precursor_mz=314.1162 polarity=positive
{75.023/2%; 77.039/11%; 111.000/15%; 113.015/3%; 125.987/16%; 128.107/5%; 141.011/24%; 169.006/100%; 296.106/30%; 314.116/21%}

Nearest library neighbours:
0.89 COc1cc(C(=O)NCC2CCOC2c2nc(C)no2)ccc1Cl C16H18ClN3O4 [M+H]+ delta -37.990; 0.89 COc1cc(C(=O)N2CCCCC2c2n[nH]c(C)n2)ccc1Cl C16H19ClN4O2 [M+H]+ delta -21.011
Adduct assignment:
[M+H]+
Neutral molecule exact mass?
313.1081
Formula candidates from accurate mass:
C15H20ClNO4 (+2.7 ppm), C19H14F3N (+3.5 ppm), C13H17ClFN5O (-5.2 ppm), C11H18F3N3O2S (+5.6 ppm), C9H18F2N5O3P (-8.3 ppm); 44 CHNOPSFCl formulas within 10 ppm
Which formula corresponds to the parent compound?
C15H20ClNO4
Structure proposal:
c1(OC)cc(C(=O)NCC2(CO)CCOCC2)ccc1Cl
Instrument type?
Bruker timsTOF Pro 2
Energy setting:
20/40/60 eV combined
Collision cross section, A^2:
234.5
